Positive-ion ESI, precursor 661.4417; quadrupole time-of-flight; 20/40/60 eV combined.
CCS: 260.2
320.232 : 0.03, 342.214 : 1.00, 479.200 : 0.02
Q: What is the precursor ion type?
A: [2M+Na]+
Q: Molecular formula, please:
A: C18H29N3O2
Q: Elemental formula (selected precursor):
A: C36H58N6NaO4+
